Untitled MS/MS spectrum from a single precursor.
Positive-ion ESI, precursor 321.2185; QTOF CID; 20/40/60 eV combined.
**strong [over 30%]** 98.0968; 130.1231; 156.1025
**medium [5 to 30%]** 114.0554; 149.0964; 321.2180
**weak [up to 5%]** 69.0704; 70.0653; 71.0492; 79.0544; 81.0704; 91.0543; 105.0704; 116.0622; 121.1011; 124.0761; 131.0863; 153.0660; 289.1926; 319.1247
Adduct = [M+H]+
Formula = C18H28N2O3
Smiles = COC1CCN(C(=O)NCCc2cc(C)c(O)c(C)c2)C(C)C1
